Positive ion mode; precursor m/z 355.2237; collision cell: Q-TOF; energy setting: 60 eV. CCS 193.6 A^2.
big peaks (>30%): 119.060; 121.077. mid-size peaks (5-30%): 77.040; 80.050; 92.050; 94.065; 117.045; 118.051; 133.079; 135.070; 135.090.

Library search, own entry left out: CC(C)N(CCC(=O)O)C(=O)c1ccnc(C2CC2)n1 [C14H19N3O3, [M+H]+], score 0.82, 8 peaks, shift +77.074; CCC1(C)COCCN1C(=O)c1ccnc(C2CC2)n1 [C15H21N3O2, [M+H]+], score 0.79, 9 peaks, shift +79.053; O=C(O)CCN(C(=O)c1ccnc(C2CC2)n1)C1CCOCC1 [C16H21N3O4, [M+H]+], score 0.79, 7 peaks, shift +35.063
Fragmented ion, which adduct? [M+H]+
Neutral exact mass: 354.2168
What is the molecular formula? C19H26N6O
Which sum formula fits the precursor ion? C19H27N6O+
Q: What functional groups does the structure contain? lactam; secondary amine; nitrile; pyrazole
Report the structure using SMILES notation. CCN1C(=O)CCC(CNCc2cc(C#N)n(C)c2)C1c1cnn(C)c1
